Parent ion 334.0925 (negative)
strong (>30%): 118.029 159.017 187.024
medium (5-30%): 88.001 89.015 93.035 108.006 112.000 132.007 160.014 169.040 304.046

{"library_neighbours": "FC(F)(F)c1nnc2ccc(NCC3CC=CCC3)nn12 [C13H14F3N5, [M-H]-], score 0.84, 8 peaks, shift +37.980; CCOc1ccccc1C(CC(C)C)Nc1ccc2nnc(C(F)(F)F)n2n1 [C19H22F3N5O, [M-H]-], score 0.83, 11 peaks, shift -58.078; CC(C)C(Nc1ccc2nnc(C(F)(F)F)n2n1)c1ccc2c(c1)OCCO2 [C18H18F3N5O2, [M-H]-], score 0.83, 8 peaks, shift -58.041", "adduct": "[M-H]-", "candidate_formulas": "C15H12F3N5O (+1.1 ppm), C13H17N7S2 (+3.3 ppm), C12H25Cl2FNO2P (+4.1 ppm); 74 CHNOPSFCl formulas within 10 ppm", "formula": "C15H12F3N5O", "fragments": "187.024 C6H2F3N4-; 118.029 C7H4NO-; 93.035 C6H5O-", "smiles": "FC(F)(F)c1nnc2ccc(NC3CCOc4ccccc43)nn12", "name": "N-(3,4-dihydro-2H-1-benzopyran-4-yl)-3-(trifluoromethyl)-[1,2,4]triazolo[4,3-b]pyridazin-6-amine", "instrument": "Bruker timsTOF Pro 2", "collision_energy": "60 eV", "ccs": "170.3"}
